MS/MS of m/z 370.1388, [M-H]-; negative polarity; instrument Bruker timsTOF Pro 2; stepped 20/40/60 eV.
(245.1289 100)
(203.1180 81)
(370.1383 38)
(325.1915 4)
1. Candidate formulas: C17H20F3N3O3 (+1.1 ppm), C13H30N3O3PS2 (-1.5 ppm), C15H17N9O3 (+1.7 ppm), C13H16F3N9O (+8.3 ppm); 82 CHNOPSFCl formulas within 10 ppm
2. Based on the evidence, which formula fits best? C17H20F3N3O3
3. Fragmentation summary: 245.1289 C14H17N2O2-; 203.1180 C12H15N2O-
4. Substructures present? amide; benzene ring; piperidine; trifluoromethyl
5. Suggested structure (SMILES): O=C(CC(=O)N1CCC(NC(=O)c2ccccc2)CC1)NCC(F)(F)F
